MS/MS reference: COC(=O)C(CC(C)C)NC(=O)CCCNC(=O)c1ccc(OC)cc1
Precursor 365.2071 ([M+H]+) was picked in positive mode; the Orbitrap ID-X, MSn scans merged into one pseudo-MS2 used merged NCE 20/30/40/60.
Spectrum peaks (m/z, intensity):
51.0229: 11 (C4H3+); 64.0307: 9 (C5H4+); 77.0385: 25 (C6H5+); 92.0256: 32 (C6H4O+); 95.0491: 25 (C6H7O+); 135.0439: 100 (C8H7O2+); 153.1386: 13 (C9H17N2+); 213.1598: 24 (C11H21N2O2+)
